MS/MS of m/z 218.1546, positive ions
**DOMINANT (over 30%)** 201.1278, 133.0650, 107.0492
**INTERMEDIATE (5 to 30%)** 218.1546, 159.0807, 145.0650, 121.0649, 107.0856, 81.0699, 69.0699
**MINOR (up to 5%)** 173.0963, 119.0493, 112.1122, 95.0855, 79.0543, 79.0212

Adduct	[M+H-H2O]+
Neutral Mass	235.1572
Candidate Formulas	C7H21N7S (-0.1 ppm), C11H22FNO3 (-2.1 ppm), C14H21NO2 (+2.8 ppm)
Formula	C14H21NO2
Fragments	201.1278 C14H17O+, 159.0807 C11H11O+, 145.0650 C10H9O+, 133.0650 C9H9O+, 107.0856 C8H11+, 107.0492 C7H7O+, 81.0699 C6H9+, 69.0699 C5H9+
Class	Alcohols and polyols
Smiles	Oc1ccc(C(CN)C2(O)CCCCC2)cc1
Instrument	Orbitrap ID-X
Collision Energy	NCE 20%
